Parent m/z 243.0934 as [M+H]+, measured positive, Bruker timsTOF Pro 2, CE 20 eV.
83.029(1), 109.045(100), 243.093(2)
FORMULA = C14H11FN2O
FRAGMENTS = 109.045 C7H6F+
DIAGNOSTIC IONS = 109.045 = fluorobenzyl
GROUPS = nitrile, benzene ring, pyridine, aryl fluoride
SMILES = Cc1ccn(Cc2cccc(F)c2)c(=O)c1C#N
